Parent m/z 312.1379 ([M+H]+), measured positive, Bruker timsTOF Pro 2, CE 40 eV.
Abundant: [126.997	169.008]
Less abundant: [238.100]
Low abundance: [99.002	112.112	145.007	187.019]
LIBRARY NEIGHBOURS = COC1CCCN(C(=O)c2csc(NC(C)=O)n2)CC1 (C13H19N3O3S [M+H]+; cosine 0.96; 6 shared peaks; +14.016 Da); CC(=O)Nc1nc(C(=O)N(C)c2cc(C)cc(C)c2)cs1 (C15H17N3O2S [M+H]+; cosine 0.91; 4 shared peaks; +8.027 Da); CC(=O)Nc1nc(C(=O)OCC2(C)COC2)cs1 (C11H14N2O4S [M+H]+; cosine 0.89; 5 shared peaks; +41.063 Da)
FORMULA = C14H21N3O3S
RDBE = 6
SMILES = COCC1CCCCN(C(=O)c2csc(NC(C)=O)n2)C1
NAME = N-{4-[3-(methoxymethyl)azepane-1-carbonyl]-1,3-thiazol-2-yl}acetamide
